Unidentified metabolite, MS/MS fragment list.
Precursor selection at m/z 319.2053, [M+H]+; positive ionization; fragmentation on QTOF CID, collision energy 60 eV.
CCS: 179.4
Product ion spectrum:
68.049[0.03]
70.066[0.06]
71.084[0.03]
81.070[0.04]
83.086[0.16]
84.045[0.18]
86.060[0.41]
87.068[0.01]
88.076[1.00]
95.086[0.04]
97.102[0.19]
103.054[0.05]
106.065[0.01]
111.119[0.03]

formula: C15H30N2O3S
name: N-[4-(2-methylbutan-2-yl)cyclohexyl]morpholine-4-sulfonamide
smiles: CCC(C)(C)C1CCC(NS(=O)(=O)N2CCOCC2)CC1
